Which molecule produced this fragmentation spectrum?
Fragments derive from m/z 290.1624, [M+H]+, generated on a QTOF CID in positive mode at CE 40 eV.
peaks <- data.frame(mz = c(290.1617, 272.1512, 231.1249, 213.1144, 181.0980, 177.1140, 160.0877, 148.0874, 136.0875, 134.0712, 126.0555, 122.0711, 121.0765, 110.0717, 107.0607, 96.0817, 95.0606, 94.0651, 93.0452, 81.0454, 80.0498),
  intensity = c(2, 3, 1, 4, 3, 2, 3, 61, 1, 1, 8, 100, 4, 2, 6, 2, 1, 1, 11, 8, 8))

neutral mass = 289.1539
precursor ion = C14H20N5O2+
fragments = 148.0874 C8H10N3+; 126.0555 C6H8NO2+; 122.0711 C6H8N3+; 121.0765 C7H9N2+; 107.0607 C6H7N2+; 93.0452 C5H5N2+; 81.0454 C4H5N2+; 80.0498 C5H6N+
formula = C14H19N5O2
groups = amide; lactam; aniline nitrogen; pyrimidine
smiles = C1C(N2CC(C(=O)NC)CC2=O)CN1c1ccnc(C)n1
name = N-methyl-1-[1-(2-methylpyrimidin-4-yl)azetidin-3-yl]-5-oxopyrrolidine-3-carboxamide
